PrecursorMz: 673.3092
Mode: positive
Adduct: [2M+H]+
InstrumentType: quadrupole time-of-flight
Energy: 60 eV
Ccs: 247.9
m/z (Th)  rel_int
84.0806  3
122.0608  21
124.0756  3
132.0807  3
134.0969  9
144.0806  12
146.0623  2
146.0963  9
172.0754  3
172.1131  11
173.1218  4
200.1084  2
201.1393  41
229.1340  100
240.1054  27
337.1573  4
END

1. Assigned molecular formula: C17H24N2O3S
2. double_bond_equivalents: 7
3. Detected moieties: lactam, sulfone, aniline nitrogen, benzene ring
4. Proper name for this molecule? 1-cyclopropyl-3-({3-[(propane-2-sulfonyl)methyl]phenyl}amino)pyrrolidin-2-one
5. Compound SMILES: CC(C)S(=O)(=O)Cc1cccc(NC2CCN(C3CC3)C2=O)c1
